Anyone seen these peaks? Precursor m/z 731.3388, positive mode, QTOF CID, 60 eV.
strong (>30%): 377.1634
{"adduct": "[2M+Na]+", "neutral_mass": "354.1744", "formula": "C21H23FN2O2", "fragments": "377.1634 C21H23FN2NaO2+"}
